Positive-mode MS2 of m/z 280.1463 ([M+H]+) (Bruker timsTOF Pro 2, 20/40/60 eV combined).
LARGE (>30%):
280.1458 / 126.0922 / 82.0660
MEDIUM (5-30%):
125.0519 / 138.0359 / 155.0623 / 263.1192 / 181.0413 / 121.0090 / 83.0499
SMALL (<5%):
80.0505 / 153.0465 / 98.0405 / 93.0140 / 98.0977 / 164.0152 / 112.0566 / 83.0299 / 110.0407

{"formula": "C14H18FN3O2", "fragments": "126.0922 C7H12NO+, 125.0519 C6H6FN2+, 82.0660 C5H8N+", "rdbe": "7", "name": "2-fluoro-4-[2-(piperidin-4-yl)acetamido]benzamide", "smiles": "NC(=O)c1ccc(NC(=O)CC2CCNCC2)cc1F"}
